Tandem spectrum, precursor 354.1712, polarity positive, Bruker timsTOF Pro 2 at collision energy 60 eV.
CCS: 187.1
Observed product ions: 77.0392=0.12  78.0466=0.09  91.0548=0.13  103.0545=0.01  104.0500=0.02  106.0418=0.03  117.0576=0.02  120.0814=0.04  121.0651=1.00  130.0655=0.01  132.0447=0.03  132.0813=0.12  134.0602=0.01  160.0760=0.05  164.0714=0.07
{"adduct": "[M+H]+", "neutral_mass": "353.1627", "precursor_ion": "C21H24NO4+", "diagnostic_ions": "121.0651 = methoxybenzyl, 91.0548 = benzyl/tropylium, 77.0392 = phenyl", "formula": "C21H23NO4", "rdbe": "11", "groups": "ester, amide, methoxy, benzene ring", "smiles": "COC(=O)c1cccc2c1CCCN2C(=O)CCc1ccc(OC)cc1"}
